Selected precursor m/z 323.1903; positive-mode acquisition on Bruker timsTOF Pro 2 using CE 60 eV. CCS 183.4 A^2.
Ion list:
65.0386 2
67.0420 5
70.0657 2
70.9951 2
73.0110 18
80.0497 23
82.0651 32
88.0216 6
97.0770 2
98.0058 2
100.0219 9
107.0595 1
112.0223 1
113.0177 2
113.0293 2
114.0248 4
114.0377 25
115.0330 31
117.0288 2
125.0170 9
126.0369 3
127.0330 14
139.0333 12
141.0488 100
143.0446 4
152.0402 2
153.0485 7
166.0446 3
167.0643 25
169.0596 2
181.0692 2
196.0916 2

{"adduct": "[M+H]+", "neutral_mass": "322.1827", "formula": "C16H26N4OS", "fragments": "167.0643 C8H11N2S+, 141.0488 C6H9N2S+, 115.0330 C4H7N2S+, 82.0651 C5H8N+, 80.0497 C5H6N+", "smiles": "Cc1csc(N2CCN(CC(=O)NC3CCCCC3)CC2)n1"}
